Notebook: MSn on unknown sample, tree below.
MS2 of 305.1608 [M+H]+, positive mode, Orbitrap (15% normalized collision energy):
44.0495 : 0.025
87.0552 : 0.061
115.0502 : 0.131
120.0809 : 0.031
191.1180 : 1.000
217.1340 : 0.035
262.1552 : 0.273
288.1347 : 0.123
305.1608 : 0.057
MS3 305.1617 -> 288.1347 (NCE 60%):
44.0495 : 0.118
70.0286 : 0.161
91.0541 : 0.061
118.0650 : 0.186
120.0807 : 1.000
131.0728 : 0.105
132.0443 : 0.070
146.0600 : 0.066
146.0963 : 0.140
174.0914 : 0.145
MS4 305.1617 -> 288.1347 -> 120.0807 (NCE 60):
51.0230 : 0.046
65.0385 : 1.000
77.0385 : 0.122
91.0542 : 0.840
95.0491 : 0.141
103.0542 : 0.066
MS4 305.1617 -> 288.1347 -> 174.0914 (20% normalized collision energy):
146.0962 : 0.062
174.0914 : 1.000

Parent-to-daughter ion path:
C15H21N4O3+ -(H3N)-> C15H18N3O3+ -(C7H8N2O3)-> C8H10N+
C15H21N4O3+ -(H3N)-> C15H18N3O3+ -(C4H6N2O2)-> C11H12NO+
- Candidate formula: C15H20N4O3
- Tentative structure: N(C(=O)C(C)NC(N)=O)C1CCN(c2ccc(C)cc2)C1=O
